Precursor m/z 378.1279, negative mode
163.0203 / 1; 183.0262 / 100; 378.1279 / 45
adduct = [M-H]-
candidate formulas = C13H17N9O5 (-0.2 ppm), C18H19F2N3O4 (+2.1 ppm), C16H21F4N3OS (+2.7 ppm), C15H23ClF5NO2 (+3.8 ppm), C9H27FN7O2PS2 (-9.9 ppm); 112 CHNOPSFCl formulas within 10 ppm
formula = C18H19F2N3O4
fragments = 183.0262 C9H5F2O2-
groups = amide; methoxy; benzene ring; furan; pyrazole
smiles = COCCn1nc(C)c(NC(=O)c2cc3ccc(OC(F)F)cc3o2)c1C
name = 6-(difluoromethoxy)-N-[1-(2-methoxyethyl)-3,5-dimethyl-1H-pyrazol-4-yl]-1-benzofuran-2-carboxamide
instrument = Bruker timsTOF Pro 2
collision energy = 20 eV
ccs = 198.0
